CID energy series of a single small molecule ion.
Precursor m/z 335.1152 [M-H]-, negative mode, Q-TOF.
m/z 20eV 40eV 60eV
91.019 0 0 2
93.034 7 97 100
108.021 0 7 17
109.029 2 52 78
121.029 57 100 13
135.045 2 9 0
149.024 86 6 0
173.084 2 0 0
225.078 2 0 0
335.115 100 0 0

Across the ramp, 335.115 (C18H15N4O3-) is the base peak at the low end and 93.034 (C6H5O-) at the high end.
- Which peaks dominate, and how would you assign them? 149.024 C8H5O3-, 121.029 C7H5O2-, 109.029 C6H5O2-, 108.021 C4H2N3O-, 93.034 C6H5O-
- Which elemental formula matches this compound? C18H16N4O3
- SMILES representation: O=C(Nc1ccnn1Cc1ccccn1)C1COc2ccccc2O1
- Name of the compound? N-{1-[(pyridin-2-yl)methyl]-1H-pyrazol-5-yl}-2,3-dihydro-1,4-benzodioxine-2-carboxamide
